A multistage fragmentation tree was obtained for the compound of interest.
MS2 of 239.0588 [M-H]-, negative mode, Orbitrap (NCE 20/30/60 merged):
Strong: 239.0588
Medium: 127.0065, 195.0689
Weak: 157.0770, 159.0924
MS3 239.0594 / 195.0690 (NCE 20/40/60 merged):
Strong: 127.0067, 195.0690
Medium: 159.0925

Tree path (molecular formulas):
C11H12ClN2O2-, minus CO2 gives C10H12ClN2-
- What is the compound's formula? C11H13ClN2O2
- Connectivity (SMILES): N1(c2ccc(Cl)cn2)CCC(C(=O)O)CC1
